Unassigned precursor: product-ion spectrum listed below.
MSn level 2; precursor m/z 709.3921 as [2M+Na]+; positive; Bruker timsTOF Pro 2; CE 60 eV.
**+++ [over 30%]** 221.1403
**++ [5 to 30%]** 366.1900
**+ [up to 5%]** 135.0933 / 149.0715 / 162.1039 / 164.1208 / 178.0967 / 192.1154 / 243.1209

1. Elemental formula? C18H25N5O2
2. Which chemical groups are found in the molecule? amide; tertiary amine; pyrrolidine; pyrazole
3. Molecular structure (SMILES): CNC(=O)C1CN(Cc2noc3c2CCCC3)CC1c1cnn(C)c1
